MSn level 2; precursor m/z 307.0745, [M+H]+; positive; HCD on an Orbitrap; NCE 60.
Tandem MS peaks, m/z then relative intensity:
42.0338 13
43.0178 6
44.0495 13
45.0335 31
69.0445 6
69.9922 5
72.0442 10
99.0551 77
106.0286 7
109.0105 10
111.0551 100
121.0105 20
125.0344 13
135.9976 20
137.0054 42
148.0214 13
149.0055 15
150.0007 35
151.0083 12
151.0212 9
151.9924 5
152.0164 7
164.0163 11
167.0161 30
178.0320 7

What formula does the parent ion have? C14H15N2O4S+
m/z 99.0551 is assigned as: C4H7N2O+
Product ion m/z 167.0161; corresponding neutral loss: C6H8N2O2
What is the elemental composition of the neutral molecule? C14H14N2O4S
Candidate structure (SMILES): COC(=O)c1ccccc1SCC(=O)Nc1cc(C)on1
Give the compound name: methyl 2-({2-[(5-methyl-3-isoxazolyl)amino]-2-oxoethyl}sulfanyl)benzoate
